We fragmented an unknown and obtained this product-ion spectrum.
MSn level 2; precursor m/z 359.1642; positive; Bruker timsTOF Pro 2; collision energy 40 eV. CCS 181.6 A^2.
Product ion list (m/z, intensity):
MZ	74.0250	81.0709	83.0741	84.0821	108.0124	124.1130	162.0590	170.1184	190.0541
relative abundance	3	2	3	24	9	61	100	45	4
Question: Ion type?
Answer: [M+H]+
Question: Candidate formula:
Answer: C16H26N2O5S
Question: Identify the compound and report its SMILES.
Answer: CS(=O)(=O)N1CCCC(C(=O)N2C(C(=O)O)CC3CCCCC32)C1
